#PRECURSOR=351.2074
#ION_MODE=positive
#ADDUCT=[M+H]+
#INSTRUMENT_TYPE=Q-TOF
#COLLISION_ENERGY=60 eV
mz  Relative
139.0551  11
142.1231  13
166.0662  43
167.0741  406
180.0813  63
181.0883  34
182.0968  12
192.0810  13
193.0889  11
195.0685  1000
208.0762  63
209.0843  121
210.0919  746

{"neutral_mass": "350.1994", "precursor_ion": "C22H27N2O2+", "fragments": "210.0919 C14H12NO+, 209.0843 C14H11NO+, 208.0762 C14H10NO+, 195.0685 C13H9NO+, 181.0883 C13H11N+, 180.0813 C13H10N+, 167.0741 C12H9N+, 166.0662 C12H8N+", "formula": "C22H26N2O2", "rdbe": "11", "groups": "amide; aniline nitrogen; benzene ring; pyrrolidine", "smiles": "Cc1ccc(Nc2ccccc2C(=O)N2CCC3(CCCOC3)C2)cc1"}
